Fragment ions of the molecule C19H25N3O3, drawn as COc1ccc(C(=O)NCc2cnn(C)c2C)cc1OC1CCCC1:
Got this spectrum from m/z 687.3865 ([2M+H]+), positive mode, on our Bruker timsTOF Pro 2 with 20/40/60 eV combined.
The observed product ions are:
peak_mz,RelativeIntensity,label
97.076,0.306,C5H9N2+
109.076,0.503,C6H9N2+
151.038,0.031,C8H7O3+
344.199,1.000,C19H26N3O3+
